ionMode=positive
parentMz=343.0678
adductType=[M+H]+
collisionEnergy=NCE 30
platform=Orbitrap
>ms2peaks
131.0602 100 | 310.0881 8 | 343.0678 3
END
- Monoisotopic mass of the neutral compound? 342.0609
- Molecular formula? C16H14N4OS2
- What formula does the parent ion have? C16H15N4OS2+
- Which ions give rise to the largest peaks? 131.0602 C8H7N2+
- What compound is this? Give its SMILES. [nH]1c(CSc2nc3sc(C)cc3c(=O)n2C)nc2ccccc12
